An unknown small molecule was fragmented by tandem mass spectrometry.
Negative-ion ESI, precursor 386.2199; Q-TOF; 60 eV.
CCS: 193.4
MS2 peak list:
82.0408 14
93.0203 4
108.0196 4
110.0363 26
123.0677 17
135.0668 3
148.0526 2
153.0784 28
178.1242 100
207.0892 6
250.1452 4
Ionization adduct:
[M-H]-
Elemental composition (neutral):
C20H29N5O3
Identify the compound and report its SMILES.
O=C(CCNC(=O)C12CC3CC(CC(C3)C1)C2)N1CCOCC1c1nc[nH]n1
